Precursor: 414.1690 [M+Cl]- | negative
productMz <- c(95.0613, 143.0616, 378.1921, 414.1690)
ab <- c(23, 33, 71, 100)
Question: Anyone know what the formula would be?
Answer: C21H25N5O2
Question: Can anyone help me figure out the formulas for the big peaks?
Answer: 378.1921 C21H24N5O2-, 143.0616 C9H7N2-, 95.0613 C5H7N2-
Question: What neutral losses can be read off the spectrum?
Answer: ClH (hydrogen chloride) to 378.1921
Question: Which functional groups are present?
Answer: amide; alcohol; benzene ring; imidazole; pyrazole
Question: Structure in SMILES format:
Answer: C1(NC(=O)Cc2cc(C)[nH]n2)CC(Cn2ccnc2-c2ccccc2)CC1O
Question: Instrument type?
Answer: Orbitrap ID-X
Question: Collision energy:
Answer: merged NCE 15/20/60
